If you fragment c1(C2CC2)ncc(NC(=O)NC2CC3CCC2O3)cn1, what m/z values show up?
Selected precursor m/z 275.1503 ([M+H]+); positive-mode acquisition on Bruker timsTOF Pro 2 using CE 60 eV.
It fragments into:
m/z: 68.0498 69.0451 77.0388 79.0293 80.0493 81.0450 92.0494 106.0400 107.0239 107.0603 108.0557 109.0761 122.0348 134.0352 136.0870 162.0665
norm. int.: 6.0 5.5 5.5 40.9 13.1 29.6 5.7 43.5 20.0 27.3 53.9 22.9 6.1 100.0 14.4 62.5
ann: [C4H6N+] [C3H5N2+] [C6H5+] [C4H3N2+] [C5H6N+] [C4H5N2+] [C6H6N+] [C5H4N3+] [C5H3N2O+] [C6H7N2+] [C5H6N3+] [C6H9N2+] [C5H4N3O+] [C6H4N3O+] [C7H10N3+] [C8H8N3O+]
Collision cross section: 166.6
